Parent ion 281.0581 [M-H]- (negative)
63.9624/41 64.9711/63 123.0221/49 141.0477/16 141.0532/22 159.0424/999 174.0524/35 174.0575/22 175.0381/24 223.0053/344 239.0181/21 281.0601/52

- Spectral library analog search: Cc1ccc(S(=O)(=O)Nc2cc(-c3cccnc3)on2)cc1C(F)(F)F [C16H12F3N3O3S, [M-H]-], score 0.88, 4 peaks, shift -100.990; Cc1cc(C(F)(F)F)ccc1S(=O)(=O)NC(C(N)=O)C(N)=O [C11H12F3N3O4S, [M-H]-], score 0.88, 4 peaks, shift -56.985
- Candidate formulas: C18H9F3 (-0.9 ppm), C10H13F3N2O2S (+1.4 ppm), C8H15F4O4P (+3.4 ppm), C11H16ClFO5 (-5.9 ppm), C7H15Cl2F3N4 (+9.9 ppm); 46 CHNOPSFCl formulas within 10 ppm
- Composition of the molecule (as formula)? C10H13F3N2O2S
- Molecular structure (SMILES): Cc1ccc(S(=O)(=O)NCCN)cc1C(F)(F)F
- Instrument: Bruker timsTOF Pro 2
- Energy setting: 40 eV
- Collision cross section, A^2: 157.4
